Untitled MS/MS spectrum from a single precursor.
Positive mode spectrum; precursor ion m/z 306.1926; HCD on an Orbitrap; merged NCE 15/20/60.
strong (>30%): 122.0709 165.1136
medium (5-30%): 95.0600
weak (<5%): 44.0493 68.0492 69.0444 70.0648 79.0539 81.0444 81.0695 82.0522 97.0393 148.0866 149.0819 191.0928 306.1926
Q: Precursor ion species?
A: [M+H]+
Q: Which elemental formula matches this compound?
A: C15H23N5O2
Q: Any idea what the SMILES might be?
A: O=C(NC1CCC(O)CC1)N1CCN(c2cnccn2)CC1
